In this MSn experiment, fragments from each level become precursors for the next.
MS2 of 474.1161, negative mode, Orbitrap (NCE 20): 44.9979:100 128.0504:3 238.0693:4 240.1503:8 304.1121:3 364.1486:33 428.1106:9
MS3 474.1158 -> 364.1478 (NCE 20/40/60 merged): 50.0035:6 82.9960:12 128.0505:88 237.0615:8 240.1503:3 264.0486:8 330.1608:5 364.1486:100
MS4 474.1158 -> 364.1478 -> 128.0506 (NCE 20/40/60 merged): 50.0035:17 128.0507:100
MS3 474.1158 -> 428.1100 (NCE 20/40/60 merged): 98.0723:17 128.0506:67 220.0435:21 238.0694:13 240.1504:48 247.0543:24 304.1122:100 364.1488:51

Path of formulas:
C22H24N3O5S2- -(CH2O4S)-> C21H22N3OS-
C22H24N3O5S2- -(CH2O2)-> C21H22N3O3S2-
1. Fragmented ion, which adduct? [M+HCOO]-
2. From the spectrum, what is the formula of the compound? C21H23N3O3S2
3. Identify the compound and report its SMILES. CC1=C(c2ccccc2)S(=O)(=O)N=C1N1CCCN(C(=O)Cc2cccs2)CC1
4. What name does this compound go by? 1-[4-(4-METHYL-1,1-DIOXIDO-5-PHENYL-3-ISOTHIAZOLYL)-1,4-DIAZEPAN-1-YL]-2-(2-THIENYL)ETHANONE
